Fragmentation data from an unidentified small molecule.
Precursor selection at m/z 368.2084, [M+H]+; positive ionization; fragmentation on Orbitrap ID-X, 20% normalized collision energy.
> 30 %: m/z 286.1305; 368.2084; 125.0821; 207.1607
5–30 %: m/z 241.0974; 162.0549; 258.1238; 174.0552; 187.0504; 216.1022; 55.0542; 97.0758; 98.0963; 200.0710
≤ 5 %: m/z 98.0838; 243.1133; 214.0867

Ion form [M+H]+; neutral M computed as 368.2084 - 1.0073 = 367.2011.
18 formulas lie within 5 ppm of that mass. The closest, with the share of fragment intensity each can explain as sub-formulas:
C11H27FN9O2P +0.5 ppm, 94%
C20H25N5O2 +0.8 ppm, 100%
C15H28F3N5S -1.7 ppm, 94%
Fragments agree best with C20H25N5O2, which has 11 rings plus double bonds and a +0.8 ppm error.
Which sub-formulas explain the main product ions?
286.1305 C14H16N5O2+, loss of C6H10
207.1607 C11H19N4+, loss of C9H7NO2
174.0552 C10H8NO2+, loss of C10H18N4
162.0549 C9H8NO2+, loss of C11H18N4
125.0821 C5H9N4+, loss of C15H17NO2
Fragments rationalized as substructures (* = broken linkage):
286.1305 *n1nnnc1CCCCOc1ccc2[nH]c(=O)ccc2c1
207.1607 *CCCCc1nnnn1C1CCCCC1
174.0552 *COc1ccc2[nH]c(=O)ccc2c1
162.0549 *Oc1ccc2[nH]c(=O)ccc2c1
Any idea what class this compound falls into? Quinolones and derivatives
Identified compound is 3,4-Dehydro Cilostazol; C20H25N5O2; O=c1ccc2cc(OCCCCc3nnnn3C3CCCCC3)ccc2[nH]1
